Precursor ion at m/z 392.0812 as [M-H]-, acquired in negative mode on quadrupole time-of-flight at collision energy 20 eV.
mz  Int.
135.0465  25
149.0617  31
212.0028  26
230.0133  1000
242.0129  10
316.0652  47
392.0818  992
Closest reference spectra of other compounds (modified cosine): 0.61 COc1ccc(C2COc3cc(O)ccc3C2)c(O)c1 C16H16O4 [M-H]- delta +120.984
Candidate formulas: C20H8FN9 (-0.5 ppm), C18H19NO7S (+0.6 ppm), C13H17F2N5O5S (-8.6 ppm); 169 CHNOPSFCl formulas within 10 ppm
So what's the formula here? C18H19NO7S
Major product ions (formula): 316.0652 C16H14NO4S-, 230.0133 C8H8NO5S-, 149.0617 C9H9O2-
What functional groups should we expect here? carboxylic acid; ester; methoxy; sulfonamide; benzene ring
Inferred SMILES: COC(=O)c1ccc(OC)c(S(=O)(=O)NCCc2ccc(C(=O)O)cc2)c1
